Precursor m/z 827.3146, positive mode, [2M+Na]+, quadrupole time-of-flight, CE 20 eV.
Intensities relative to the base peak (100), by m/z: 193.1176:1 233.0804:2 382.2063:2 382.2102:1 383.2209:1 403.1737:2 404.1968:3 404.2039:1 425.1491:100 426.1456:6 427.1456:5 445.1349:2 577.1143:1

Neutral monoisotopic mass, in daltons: 402.1613
Parent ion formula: C42H52N4NaO8S2+
Which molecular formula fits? C21H26N2O4S
How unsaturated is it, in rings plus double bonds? 10
Notes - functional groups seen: amide, alcohol, sulfonamide, benzene ring
Assigned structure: Cc1ccccc1CC(CO)NC(=O)c1cccc(S(=O)(=O)NCC2CC2)c1
Give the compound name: 3-[(cyclopropylmethyl)sulfamoyl]-N-[1-hydroxy-3-(2-methylphenyl)propan-2-yl]benzamide
